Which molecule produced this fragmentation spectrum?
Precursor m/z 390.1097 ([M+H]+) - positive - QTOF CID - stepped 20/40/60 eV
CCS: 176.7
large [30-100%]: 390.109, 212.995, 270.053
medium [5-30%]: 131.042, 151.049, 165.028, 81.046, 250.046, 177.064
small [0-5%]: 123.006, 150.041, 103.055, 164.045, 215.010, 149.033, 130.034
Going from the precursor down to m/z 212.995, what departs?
C11H15NO
Assigned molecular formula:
C16H18F3N3O3S
Can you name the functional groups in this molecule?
sulfonamide, benzene ring, morpholine, pyrazole, trifluoromethyl
Can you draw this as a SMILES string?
CC1CN(S(=O)(=O)c2cc(C(F)(F)F)nn2C)C(c2ccccc2)CO1
